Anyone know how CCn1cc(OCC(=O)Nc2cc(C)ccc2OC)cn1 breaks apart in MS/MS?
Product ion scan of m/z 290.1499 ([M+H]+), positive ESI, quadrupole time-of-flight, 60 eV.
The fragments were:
Large (> 30 %) | 94.066 [C6H8N+]; 122.061 [C7H8NO+]; 134.061 [C8H8NO+]
Medium (5–30 %) | 77.039 [C6H5+]; 91.055 [C7H7+]; 93.058 [C6H7N+]; 106.066 [C7H8N+]; 107.073 [C7H9N+]; 118.066 [C8H8N+]; 133.053 [C8H7NO+]
Collision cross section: 177.2
